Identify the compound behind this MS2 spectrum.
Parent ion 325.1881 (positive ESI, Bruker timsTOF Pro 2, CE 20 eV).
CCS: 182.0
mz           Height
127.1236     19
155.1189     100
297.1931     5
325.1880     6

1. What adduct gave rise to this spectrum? [M+H]+
2. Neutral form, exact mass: 324.1798
3. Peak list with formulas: 297.1931 C14H25N4O3+, 155.1189 C8H15N2O+, 127.1236 C7H15N2+
4. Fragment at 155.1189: C8H15N2O+
5. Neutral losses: CO (carbon monoxide) to 297.1931
6. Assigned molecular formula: C15H24N4O4
7. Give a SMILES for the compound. COC1(c2nnc(CN3CCN(C)C(=O)C3(C)C)o2)CCOC1
